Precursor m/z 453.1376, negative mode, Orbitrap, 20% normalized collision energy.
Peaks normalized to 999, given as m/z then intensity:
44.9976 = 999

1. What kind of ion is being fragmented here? [M+HCOO]-
2. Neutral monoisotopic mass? 408.1398
3. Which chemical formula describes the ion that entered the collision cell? C23H19F2N4O4-
4. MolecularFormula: C22H18F2N4O2
5. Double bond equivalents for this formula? 15
6. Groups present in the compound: amide; benzene ring
7. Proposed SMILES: c1cc(OC(F)F)ccc1-n1cnc(C(=O)N(C)Cc2cccc3ccccc23)n1
